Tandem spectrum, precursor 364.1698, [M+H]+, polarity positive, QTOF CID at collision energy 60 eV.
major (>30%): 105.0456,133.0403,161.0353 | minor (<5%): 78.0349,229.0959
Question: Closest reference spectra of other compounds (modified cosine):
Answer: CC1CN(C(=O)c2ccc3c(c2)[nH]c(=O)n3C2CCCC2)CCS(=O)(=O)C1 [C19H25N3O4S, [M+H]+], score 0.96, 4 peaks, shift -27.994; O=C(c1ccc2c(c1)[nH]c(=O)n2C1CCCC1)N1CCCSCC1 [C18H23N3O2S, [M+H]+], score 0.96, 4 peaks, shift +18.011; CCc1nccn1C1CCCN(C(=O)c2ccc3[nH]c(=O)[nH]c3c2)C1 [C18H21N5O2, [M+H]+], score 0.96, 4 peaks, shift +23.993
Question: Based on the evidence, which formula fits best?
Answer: C18H25N3O3S
Question: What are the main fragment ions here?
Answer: 161.0353 C8H5N2O2+, 133.0403 C7H5N2O+, 105.0456 C6H5N2+
Question: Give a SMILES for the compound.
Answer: CSC(CO)C(C)NC(=O)c1ccc2c(c1)[nH]c(=O)n2C1CCCC1
